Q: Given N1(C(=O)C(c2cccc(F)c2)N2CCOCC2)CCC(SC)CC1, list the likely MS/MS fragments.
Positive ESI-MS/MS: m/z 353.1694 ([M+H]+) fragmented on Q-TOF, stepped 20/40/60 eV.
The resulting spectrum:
MINOR [≤ 5 %]	150.072 [C9H9FN+] 135.049
INTERMEDIATE [5–30 %]	123.061 109.045 [C7H6F+] 238.107 [C13H17FNS+] 103.055
DOMINANT [> 30 %]	194.099 353.170 [C18H26FN2O2S+]
Collision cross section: 183.6
